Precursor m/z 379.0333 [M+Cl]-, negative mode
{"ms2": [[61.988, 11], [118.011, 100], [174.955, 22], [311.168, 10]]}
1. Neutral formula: C14H14F2N2O4S
2. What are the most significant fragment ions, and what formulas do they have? 118.011 C4H2F2NO-
3. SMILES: O=S(=O)(NCc1cc(C(F)F)on1)c1ccc2c(c1)CCCO2
4. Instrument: Orbitrap ID-X
5. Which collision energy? NCE 20%
